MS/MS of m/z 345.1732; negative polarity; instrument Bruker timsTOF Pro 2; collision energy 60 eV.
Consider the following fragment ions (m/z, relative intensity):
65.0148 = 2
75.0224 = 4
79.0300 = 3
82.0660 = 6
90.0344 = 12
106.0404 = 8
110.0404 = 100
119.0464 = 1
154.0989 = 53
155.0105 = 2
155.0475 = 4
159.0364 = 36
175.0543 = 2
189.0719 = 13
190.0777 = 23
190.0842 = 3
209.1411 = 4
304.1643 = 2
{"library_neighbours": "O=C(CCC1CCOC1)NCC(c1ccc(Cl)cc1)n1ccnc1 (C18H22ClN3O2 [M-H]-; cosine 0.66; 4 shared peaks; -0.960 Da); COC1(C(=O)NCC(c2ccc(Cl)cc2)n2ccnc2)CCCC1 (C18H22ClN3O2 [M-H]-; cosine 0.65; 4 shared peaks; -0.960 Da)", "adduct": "[M-H]-", "neutral_mass": "346.1805", "formula": "C18H23FN4O2", "fragments": "190.0777 C10H9FN3-, 159.0364 C9H4FN2-, 106.0404 C5H4N3-", "smiles": "C(CC(C)C)(NC(C)=O)C(=O)Nc1cc(C)n(-c2cccc(F)c2)n1"}
